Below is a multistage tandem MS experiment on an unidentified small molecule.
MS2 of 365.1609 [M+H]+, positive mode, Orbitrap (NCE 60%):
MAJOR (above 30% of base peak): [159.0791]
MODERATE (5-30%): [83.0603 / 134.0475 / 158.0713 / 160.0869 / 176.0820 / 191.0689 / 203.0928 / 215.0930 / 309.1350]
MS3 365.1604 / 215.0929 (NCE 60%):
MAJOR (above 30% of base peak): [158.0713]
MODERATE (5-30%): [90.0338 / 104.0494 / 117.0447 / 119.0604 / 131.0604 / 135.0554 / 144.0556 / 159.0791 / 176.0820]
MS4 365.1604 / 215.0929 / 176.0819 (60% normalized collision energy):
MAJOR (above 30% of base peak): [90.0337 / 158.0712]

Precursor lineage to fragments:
C20H21N4O3+, minus C9H10O2 gives C11H11N4O+, minus C2HN gives C9H10N3O+
Formula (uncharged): C20H20N4O3. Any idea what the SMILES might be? O=C(NCCc1ccc2c(c1)OCCO2)c1cc(-n2ccnc2C)ccn1. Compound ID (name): N-[2-(2,3-dihydro-1,4-benzodioxin-6-yl)ethyl]-4-(2-methyl-1H-imidazol-1-yl)pyridine-2-carboxamide.
